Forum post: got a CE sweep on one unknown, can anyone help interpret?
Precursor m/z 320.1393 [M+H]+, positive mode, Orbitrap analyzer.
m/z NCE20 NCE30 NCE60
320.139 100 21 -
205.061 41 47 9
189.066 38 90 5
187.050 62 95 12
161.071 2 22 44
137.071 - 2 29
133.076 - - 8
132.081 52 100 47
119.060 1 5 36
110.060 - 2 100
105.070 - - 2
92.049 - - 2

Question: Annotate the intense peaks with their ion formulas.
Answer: 189.066 C10H9N2O2+, 187.050 C10H7N2O2+, 161.071 C9H9N2O+, 132.081 C9H10N+, 119.060 C7H7N2+
Question: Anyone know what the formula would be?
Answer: C19H17N3O2
Question: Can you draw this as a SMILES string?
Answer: Cc1ccc2ncc(C(=O)N3CCc4ccccc4C3)c(=O)n2c1
